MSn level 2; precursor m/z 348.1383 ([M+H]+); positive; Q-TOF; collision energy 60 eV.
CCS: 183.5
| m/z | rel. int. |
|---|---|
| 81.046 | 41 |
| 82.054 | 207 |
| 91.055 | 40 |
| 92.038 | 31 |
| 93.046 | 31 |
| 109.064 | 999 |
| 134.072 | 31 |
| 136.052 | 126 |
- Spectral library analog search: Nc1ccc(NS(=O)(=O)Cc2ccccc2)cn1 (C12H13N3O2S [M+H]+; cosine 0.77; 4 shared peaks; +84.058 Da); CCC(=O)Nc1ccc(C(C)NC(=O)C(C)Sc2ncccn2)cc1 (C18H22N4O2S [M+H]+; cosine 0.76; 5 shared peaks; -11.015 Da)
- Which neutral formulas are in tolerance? C10H27ClN5O2PS (-0.4 ppm), C17H21N3O3S (+1.9 ppm), C15H26NO4PS (-2.9 ppm), C9H17F4N7O3 (-5.4 ppm); 71 CHNOPSFCl formulas within 10 ppm
- Deduce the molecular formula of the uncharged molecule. C17H21N3O3S
- Structure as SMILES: CC(=O)Nc1ncccc1NS(=O)(=O)c1ccc(CC(C)C)cc1
